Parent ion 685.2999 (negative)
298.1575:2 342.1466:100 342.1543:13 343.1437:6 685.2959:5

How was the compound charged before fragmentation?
[2M-H]-
MONOISOTOPIC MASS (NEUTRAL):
343.1532
What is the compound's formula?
C18H21N3O4
Calc. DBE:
10
Resolved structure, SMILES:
O=C(NCC1CCOC1c1ccnn1CC)c1cccc(C(=O)O)c1
Instrument:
Bruker timsTOF Pro 2
CE:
20 eV
Collision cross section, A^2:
258.0
